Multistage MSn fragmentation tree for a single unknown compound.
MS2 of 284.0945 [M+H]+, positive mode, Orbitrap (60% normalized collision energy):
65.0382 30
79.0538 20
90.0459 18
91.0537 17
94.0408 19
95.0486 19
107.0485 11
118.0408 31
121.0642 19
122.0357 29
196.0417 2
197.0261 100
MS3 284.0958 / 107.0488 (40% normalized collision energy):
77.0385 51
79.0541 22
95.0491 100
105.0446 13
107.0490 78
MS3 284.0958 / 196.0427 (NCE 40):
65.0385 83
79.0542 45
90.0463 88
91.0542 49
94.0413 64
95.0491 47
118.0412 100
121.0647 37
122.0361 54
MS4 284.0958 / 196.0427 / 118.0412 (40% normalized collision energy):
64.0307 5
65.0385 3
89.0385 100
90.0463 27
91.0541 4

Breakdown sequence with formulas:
C13H18NO4S+, minus C4H8O2 gives C9H10NO2S+, minus CH4NOS gives C8H6O+
1. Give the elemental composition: C13H17NO4S
2. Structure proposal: Cc1ccc(C(=O)NC2CCOC2)cc1S(C)(=O)=O
